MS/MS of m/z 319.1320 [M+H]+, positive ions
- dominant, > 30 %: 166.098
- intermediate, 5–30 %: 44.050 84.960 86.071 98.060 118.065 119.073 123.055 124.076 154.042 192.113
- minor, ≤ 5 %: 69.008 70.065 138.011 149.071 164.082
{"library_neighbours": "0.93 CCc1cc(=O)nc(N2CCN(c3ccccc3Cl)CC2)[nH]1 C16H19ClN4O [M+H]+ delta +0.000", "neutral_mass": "318.1247", "candidate_formulas": "C11H24F2N2O2S2 (0.0 ppm), C16H19ClN4O (0.0 ppm), C13H20ClFN4O2 (-3.6 ppm); 28 CHNOPSFCl formulas within 5 ppm", "formula": "C16H19ClN4O", "fragments": "192.113 C10H14N3O+; 166.098 C8H12N3O+; 164.082 C8H10N3O+; 154.042 C8H9ClN+; 123.055 C6H7N2O+; 119.073 C8H9N+; 118.065 C8H8N+; 44.050 C2H6N+", "smiles": "Cc1[nH]c(N2CCN(c3cccc(Cl)c3)CC2)nc(=O)c1C", "instrument": "Orbitrap ID-X", "collision_energy": "NCE 60%"}
